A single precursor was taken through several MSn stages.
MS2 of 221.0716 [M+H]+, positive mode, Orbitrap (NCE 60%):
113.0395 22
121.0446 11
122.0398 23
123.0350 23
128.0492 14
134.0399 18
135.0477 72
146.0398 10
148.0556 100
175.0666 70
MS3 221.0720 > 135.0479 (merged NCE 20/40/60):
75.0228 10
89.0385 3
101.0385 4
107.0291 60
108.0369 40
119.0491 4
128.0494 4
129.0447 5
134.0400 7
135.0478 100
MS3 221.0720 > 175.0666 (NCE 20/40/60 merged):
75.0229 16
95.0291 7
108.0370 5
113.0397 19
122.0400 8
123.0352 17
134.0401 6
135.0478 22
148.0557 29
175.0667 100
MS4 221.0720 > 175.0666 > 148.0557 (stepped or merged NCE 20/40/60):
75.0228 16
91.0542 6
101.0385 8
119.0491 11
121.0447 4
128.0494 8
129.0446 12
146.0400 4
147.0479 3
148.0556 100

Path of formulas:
C11H10FN2O2+ -(CH2O2)-> C10H8FN2+ -(CHN)-> C9H7FN+
{"formula": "C11H9FN2O2", "name": "2-[1-(4-fluorophenyl)-1H-pyrazol-3-yl]acetic acid", "smiles": "O=C(O)Cc1ccn(-c2ccc(F)cc2)n1"}
